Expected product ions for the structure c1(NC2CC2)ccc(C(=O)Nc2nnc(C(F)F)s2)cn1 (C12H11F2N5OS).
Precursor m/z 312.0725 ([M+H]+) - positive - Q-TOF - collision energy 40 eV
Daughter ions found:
data <- data.frame(productMz = c(161.071, 255.015, 133.076, 134.084, 118.058, 121.040, 134.060, 78.034),
  intensity = c(100, 76, 48, 38, 35, 23, 22, 22),
  annotation = c("C9H9N2O+", "C9H5F2N4OS+", "C8H9N2+", NA, NA, "C6H5N2O+", NA, "C5H4N+"))
CCS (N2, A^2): 170.5
